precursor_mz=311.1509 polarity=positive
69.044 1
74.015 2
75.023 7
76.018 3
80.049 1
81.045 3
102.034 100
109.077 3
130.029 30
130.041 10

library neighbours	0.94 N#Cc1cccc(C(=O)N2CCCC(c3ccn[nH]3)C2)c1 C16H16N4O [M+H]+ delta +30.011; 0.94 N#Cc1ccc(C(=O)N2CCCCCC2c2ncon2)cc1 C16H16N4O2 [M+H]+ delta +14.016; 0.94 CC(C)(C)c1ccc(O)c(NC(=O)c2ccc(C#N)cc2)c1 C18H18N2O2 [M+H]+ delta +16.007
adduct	[M+H]+
formula	C17H18N4O2
fragments	130.041 C7H4N3+; 130.029 C8H4NO+; 102.034 C7H4N+
smiles	C1COC(c2cnn(CC)c2)C1NC(=O)c1cccc(C#N)c1
instrument	Bruker timsTOF Pro 2
collision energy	60 eV
ccs	183.8
